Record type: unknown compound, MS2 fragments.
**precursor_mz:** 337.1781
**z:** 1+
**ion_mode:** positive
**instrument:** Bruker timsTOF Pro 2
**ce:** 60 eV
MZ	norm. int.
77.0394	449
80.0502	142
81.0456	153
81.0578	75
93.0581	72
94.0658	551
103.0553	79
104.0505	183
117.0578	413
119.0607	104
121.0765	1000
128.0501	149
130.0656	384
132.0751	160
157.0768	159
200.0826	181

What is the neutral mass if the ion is [M+H]+? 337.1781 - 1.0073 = 336.1708 Da.
Within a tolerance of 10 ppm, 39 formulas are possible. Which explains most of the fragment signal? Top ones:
C15H21FN6O2 -0.5 ppm, 96%
C16H25N4O2P -2.0 ppm, 96%
C18H20N6O +2.9 ppm, 96%
C18H28N2S2 +4.3 ppm, 92%
C15H24N6OS -7.2 ppm, 96%
Parsimony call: C18H20N6O (+2.9 ppm, RDBE 12) beats C15H21FN6O2, which covers the fragments equally but needs more heteroatom kinds.
My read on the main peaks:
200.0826 C11H10N3O+, loss of C7H11N3
157.0768 C10H9N2+, loss of C8H12N4O
121.0765 C7H9N2+, loss of C11H12N4O
104.0505 C7H6N+, loss of C11H15N5O
94.0658 C6H8N+, loss of C12H13N5O
81.0456 C4H5N2+, loss of C14H16N4O
77.0394 C6H5+, loss of C12H16N6O; phenyl
Suggested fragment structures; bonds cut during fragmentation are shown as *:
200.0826 *C(=O)Nc1nn(-c2ccccc2)cc1C
157.0768 *c1nn(-c2ccccc2)cc1C
121.0765 *C1CCc2[nH]ncc2C1
77.0394 *c1ccccc1
ID: [nH]1ncc2c1CCC(NC(=O)Nc1nn(-c3ccccc3)cc1C)C2  FORMULA: C18H20N6O
Heads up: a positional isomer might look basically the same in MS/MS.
